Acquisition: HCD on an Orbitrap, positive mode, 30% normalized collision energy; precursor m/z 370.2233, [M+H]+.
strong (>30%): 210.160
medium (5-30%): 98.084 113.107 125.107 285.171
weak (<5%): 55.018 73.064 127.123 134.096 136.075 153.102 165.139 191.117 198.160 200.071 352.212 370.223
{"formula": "C20H27N5O2", "smiles": "CC(C(=O)NC1CC1)N1CCN(CCc2nc(-c3ccccc3)no2)CC1"}
